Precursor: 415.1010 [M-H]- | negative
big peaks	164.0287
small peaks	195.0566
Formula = C20H21ClN4O2S
Name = N-{[4-(3-chlorophenyl)oxan-4-yl]methyl}-2-(1-methyl-1H-pyrazol-4-yl)-1,3-thiazole-5-carboxamide
Smiles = N(CC1(c2cccc(Cl)c2)CCOCC1)C(=O)c1cnc(-c2cnn(C)c2)s1
Instrument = Bruker timsTOF Pro 2
Collision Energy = 40 eV
Ccs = 206.3
